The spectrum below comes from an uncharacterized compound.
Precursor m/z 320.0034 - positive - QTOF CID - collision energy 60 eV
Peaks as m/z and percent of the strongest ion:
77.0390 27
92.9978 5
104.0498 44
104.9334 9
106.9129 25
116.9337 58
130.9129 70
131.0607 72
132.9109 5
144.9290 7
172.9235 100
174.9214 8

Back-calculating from [M+H]+, 320.0034 - 1.0073 yields a neutral mass of 318.9961 Da.
Allowing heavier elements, C13H10BrN3O2 fits at +1.5 ppm (RDBE 10).
With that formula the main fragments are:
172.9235 C5H2BrO2+, loss of C8H9N3
144.9290 C4H2BrO+, loss of C9H9N3O
131.0607 C8H7N2+, loss of C5H4BrNO2
116.9337 C3H2Br+, loss of C10H9N3O2
92.9978 C5HO2+, loss of C8H10BrN3
77.0390 C6H5+, loss of C7H6BrN3O2; phenyl
We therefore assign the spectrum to O=C(NCc1nc2ccccc2[nH]1)c1ccoc1Br, a compound of formula C13H10BrN3O2.
